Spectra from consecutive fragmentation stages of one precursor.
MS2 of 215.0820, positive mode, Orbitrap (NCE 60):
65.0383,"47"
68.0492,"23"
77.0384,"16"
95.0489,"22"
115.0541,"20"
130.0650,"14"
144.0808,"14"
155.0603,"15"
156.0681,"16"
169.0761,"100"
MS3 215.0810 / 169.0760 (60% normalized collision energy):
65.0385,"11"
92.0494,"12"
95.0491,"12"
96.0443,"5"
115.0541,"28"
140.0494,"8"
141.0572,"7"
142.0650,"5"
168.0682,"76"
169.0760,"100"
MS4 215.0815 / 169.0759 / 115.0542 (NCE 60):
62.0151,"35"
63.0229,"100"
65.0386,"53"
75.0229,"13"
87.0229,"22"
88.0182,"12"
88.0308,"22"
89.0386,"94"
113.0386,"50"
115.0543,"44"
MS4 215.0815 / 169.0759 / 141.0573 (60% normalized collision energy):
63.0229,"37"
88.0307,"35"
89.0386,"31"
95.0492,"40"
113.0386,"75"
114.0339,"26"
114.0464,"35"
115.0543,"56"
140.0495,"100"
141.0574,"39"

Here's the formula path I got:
C12H11N2O2+, minus CH2O2 gives C11H9N2+, minus C2H2N2 gives C9H7+
C12H11N2O2+, minus CH2O2 gives C11H9N2+, minus CH2N gives C10H7N+
adduct	[M+H]+
formula	C12H10N2O2
smiles	c1(C)ccc(-c2ccc(C(=O)O)cc2)nn1
name	4-(6-METHYLPYRIDAZIN-3-YL)BENZOIC ACID
